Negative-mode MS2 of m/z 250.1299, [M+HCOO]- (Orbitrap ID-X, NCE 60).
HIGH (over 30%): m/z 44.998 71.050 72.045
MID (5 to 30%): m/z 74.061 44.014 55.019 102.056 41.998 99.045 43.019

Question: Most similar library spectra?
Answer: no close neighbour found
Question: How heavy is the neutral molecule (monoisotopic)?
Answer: 205.1314
Question: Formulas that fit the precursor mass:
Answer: C9H19NO4 (+1.4 ppm)
Question: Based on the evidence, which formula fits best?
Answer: C9H19NO4
Question: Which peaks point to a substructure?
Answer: 41.998 = cyanate
Question: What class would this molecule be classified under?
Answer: Lipids and lipid-like molecules > Fatty Acyls > Fatty amides
Question: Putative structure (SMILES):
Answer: C(CCO)NC(=O)C(O)C(C)(C)CO
